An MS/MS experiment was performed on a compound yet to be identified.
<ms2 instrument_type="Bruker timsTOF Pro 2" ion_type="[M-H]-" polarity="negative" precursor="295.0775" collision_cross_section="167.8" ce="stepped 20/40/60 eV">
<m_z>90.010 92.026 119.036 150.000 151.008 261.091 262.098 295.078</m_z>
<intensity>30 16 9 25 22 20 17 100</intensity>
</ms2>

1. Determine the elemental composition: C14H12N6S
2. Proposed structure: Cc1nc2ccccn2c1CSc1ncc(C#N)c(N)n1
